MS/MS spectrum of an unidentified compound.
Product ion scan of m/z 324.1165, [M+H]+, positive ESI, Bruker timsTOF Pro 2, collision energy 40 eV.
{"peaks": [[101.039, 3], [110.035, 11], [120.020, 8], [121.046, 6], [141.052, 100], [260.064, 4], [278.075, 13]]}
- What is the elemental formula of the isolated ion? C15H16F2N3O3+
- MolecularFormula: C15H15F2N3O3
- Key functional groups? ester; amide; benzene ring; pyrazole; aryl fluoride
- Identify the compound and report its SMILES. CCOC(=O)c1cc(NC(=O)C(C)c2c(F)cccc2F)[nH]n1
